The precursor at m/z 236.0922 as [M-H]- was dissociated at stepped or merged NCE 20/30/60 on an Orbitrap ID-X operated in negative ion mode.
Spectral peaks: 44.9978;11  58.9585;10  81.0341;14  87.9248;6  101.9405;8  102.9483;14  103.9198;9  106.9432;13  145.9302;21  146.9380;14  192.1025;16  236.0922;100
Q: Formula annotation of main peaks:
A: 192.1025 C11H14NO2-; 81.0341 C5H5O-; 44.9978 CHO2-
Q: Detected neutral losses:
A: CO2 (carbon dioxide) to 192.1025
Q: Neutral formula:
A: C12H15NO4
Q: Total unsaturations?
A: 6
Q: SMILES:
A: Cc1occc1C(=O)NC1(C(=O)O)CCCC1
